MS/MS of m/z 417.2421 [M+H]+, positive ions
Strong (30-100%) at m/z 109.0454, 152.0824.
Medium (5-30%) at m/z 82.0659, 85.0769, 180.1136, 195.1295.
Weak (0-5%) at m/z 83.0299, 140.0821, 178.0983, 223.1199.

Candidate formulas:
C18H30F2N6O3 (+0.2 ppm), C21H29FN6O2 (+2.9 ppm), C20H39ClF2O2S (+5.0 ppm), C16H36N2O10 (-5.2 ppm); 82 CHNOPSFCl formulas within 10 ppm
Determine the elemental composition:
C21H29FN6O2
What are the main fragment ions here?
195.1295 C11H16FN2+, 180.1136 C9H14N3O+, 152.0824 C7H10N3O+, 109.0454 C7H6F+, 85.0769 C4H9N2+
Indicative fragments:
109.0454 = fluorobenzyl
What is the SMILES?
O=C(NCCCn1nc2n(c1=O)CCCC2)N1CCN(Cc2ccccc2F)CC1
Instrument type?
Bruker timsTOF Pro 2
Energy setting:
60 eV
Collision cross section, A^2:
192.6
